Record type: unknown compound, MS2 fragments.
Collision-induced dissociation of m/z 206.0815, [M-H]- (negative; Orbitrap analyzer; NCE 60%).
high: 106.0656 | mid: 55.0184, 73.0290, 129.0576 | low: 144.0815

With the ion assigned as [M-H]-, the free molecule has mass 206.0815 + 1.0073 = 207.0888.
Within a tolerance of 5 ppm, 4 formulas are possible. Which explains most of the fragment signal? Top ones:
C6H14ClN5O +0.4 ppm, 19%
C5H14N5O2P +1.3 ppm, 97%
C9H15F2NS -2.7 ppm, 70%
C11H13NO3 -3.7 ppm, 100%
The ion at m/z 144.0815 discriminates the candidates: C11H13NO3 gives C10H10N-, while C5H14N5O2P offers no subformula.
The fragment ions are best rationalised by C11H13NO3 (delta -3.7 ppm, RDBE 6).
Reading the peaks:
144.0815 C10H10N-, loss of CH2O3
129.0576 C9H7N-, loss of C2H5O3
106.0656 C7H8N-, loss of C4H4O3
55.0184 C3H3O-, loss of C8H9NO2
Candidate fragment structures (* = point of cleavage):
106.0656 *Nc1c(*)cccc1C
55.0184 *C(=O)CC
The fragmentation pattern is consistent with Cc1cccc(C(=O)O)c1NC(=O)CC, formula C11H13NO3.
